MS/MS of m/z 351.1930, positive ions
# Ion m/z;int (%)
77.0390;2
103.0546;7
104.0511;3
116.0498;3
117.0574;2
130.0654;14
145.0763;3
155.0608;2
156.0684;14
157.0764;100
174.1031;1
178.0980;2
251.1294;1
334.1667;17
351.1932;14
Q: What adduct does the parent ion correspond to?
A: [M+H]+
Q: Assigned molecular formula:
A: C19H22N6O
Q: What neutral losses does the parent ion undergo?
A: H3N (ammonia) to 334.1667
Q: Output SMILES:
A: c1cc(C2NC(=O)CCC2NCc2nccn2-c2ccccc2)n(C)n1
Q: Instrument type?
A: Bruker timsTOF Pro 2
Q: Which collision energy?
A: stepped 20/40/60 eV
Q: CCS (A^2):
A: 184.0
